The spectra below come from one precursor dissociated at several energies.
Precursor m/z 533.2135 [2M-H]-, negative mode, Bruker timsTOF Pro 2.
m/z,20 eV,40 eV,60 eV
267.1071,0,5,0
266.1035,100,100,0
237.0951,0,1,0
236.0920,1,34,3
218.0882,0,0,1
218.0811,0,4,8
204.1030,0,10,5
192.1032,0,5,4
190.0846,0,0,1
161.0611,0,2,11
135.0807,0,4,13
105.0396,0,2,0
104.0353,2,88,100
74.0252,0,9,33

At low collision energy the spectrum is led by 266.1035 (C13H16NO5-); at high energy, 104.0353 (C3H6NO3-) takes over.
Question: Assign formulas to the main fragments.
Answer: 266.1035 C13H16NO5-, 236.0920 C12H14NO4-, 204.1030 C12H14NO2-, 161.0611 C10H9O2-, 135.0807 C9H11O-, 104.0353 C3H6NO3-, 74.0252 C2H4NO2-
Question: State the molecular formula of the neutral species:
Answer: C13H17NO5
Question: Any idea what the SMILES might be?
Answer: OCC(NC(=O)Cc1ccc(C)c(OC)c1)C(=O)O
